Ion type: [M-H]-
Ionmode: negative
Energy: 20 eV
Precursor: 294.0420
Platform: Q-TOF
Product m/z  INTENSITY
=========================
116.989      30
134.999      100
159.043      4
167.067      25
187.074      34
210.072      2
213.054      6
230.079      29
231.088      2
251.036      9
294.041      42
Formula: C11H12F3NO3S
Smiles: CC(C(N)=O)S(=O)(=O)Cc1cccc(C(F)(F)F)c1
